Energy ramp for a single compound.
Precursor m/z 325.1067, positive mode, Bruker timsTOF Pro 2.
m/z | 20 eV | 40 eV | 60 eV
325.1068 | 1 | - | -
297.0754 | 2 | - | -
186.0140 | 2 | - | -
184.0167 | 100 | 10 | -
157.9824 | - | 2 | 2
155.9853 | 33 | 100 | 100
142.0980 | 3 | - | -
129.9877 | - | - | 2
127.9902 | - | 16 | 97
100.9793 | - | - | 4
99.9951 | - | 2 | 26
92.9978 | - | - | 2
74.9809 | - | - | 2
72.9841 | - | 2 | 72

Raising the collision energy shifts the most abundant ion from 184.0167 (C8H7ClNO2+) to 155.9853 (C6H3ClNO2+).
{"adduct": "[M+H]+", "fragments": "184.0167 C8H7ClNO2+; 155.9853 C6H3ClNO2+; 127.9902 C5H3ClNO+; 99.9951 C4H3ClN+", "formula": "C14H17ClN4O3", "smiles": "CCOc1ncc(C(=O)N(C)Cc2nc(CC)no2)cc1Cl"}
